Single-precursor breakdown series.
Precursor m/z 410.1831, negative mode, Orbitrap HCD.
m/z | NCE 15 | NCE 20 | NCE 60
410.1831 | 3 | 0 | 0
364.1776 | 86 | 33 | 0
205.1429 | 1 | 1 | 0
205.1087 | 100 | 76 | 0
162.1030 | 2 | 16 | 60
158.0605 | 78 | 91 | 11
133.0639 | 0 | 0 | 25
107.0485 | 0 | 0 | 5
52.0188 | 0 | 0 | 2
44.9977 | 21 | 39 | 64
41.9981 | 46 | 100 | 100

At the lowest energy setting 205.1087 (C10H13N4O-) is the base peak; at the highest, 41.9981 (CNO-) is.
adduct: [M+HCOO]-
fragments: 364.1776 C20H22N5O2-; 205.1087 C10H13N4O-; 162.1030 C9H12N3-; 158.0605 C10H8NO-; 133.0639 C7H7N3-; 41.9981 CNO-
formula: C20H23N5O2
smiles: O=C1CC(NC(=O)Nc2ccc(N3CCCC3)nc2)CN1c1ccccc1
